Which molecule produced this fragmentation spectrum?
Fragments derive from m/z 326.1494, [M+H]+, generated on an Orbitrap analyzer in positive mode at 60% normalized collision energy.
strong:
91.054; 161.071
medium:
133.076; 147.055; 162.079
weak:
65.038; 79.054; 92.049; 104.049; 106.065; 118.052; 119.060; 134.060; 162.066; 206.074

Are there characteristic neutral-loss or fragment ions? 91.054 = benzyl/tropylium
Formula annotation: C18H19N3O3
SMILES: Cn1nccc1-c1ccc(CNC(=O)COCc2ccccc2)o1
